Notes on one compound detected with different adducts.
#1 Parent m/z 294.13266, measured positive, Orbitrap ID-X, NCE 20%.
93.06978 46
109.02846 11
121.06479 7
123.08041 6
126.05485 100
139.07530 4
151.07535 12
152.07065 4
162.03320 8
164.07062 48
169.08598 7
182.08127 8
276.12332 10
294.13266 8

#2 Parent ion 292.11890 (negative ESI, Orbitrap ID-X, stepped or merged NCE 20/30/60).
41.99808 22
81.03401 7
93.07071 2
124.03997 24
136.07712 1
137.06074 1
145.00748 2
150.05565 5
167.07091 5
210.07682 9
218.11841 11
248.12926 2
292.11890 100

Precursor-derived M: 293.1254 from 294.13266 as [M+H]+; 293.1262 from 292.11890 as [M-H]-.
Question: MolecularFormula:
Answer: C15H19NO5
Question: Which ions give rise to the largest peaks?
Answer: from the [M+H]+ precursor, 164.07062 C9H10NO2+, 151.07535 C9H11O2+, 126.05485 C6H8NO2+, 109.02846 C6H5O2+, 93.06978 C7H9+
Question: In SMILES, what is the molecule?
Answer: Cc1coc(C(=O)NC2CCOC3(C2)CC(C(=O)O)C3)c1
